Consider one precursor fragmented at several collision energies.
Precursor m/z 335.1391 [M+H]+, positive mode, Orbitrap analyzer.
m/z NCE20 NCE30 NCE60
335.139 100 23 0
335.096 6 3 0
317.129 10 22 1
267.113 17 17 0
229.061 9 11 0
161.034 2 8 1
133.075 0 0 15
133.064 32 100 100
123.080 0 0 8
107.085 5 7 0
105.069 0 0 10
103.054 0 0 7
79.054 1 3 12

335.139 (C20H19N2O3+) rules the low-energy spectrum, and 133.064 (C9H9O+) rules the high-energy one.
1. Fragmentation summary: 317.129 C20H17N2O2+; 267.113 C16H15N2O2+; 229.061 C12H9N2O3+; 133.064 C9H9O+; 79.054 C6H7+
2. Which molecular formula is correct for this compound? C20H18N2O3
3. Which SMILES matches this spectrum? CCc1ccc(C(=O)Nc2cccc(NC(=O)c3ccco3)c2)cc1
